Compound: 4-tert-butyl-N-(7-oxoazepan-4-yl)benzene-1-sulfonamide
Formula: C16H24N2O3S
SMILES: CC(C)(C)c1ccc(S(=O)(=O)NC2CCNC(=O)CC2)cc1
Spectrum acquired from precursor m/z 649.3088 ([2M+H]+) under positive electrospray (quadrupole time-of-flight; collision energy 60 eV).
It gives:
91.054=0.052
105.071=0.073
111.092=0.023 C6H11N2+
112.077=0.048 C6H10NO+
125.071=0.065 C6H9N2O+
133.102=0.801 C10H13+
151.113=0.056
161.108=0.379
197.064=1.000 C10H13O2S+
214.090=0.025 C10H16NO2S+
280.101=0.092 C14H18NO3S+
308.133=0.149 C16H22NO3S+
Collision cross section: 252.9
